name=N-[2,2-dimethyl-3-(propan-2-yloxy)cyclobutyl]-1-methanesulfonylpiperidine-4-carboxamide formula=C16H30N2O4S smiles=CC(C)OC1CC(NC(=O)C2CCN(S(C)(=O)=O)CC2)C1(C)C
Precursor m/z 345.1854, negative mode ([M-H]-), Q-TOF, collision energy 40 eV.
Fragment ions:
<pre>
207.1491,38% <C12H19N2O->
188.0369,14%
162.0724,3%
93.9971,100% <CH4NO2S->
78.9858,4% <CH3O2S->
78.9734,3% <HNO2S->
</pre>
Ion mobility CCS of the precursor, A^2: 188.4
